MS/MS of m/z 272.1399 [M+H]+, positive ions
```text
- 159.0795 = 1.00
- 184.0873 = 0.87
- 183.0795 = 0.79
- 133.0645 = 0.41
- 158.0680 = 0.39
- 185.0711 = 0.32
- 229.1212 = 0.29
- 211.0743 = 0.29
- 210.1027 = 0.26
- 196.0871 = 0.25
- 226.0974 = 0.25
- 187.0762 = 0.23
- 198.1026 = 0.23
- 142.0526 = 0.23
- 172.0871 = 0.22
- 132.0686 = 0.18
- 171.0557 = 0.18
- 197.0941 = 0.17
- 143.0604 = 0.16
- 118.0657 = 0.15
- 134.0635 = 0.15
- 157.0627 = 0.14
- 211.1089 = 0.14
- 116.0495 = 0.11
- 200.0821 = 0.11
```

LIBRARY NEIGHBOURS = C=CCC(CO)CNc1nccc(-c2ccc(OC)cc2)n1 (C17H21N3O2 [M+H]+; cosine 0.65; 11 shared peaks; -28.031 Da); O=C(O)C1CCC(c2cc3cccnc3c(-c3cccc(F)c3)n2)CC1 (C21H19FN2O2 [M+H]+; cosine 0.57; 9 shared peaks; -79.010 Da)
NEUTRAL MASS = 271.1321
FORMULA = C15H17N3O2
SMILES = COc1ccc(-c2ccnc(NC3CCOC3)n2)cc1
INSTRUMENT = Bruker timsTOF Pro 2
COLLISION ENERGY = 60 eV
CCS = 163.2
